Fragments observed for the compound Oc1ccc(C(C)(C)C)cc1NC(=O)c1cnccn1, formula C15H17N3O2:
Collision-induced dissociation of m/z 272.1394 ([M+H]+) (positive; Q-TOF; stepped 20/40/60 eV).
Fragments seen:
mz,intensity
79.0297,13
170.0716,4
198.0668,100
210.1033,3
216.0773,66
224.0830,7
238.0981,26
254.1296,38
272.1394,6
Ion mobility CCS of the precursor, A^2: 165.6
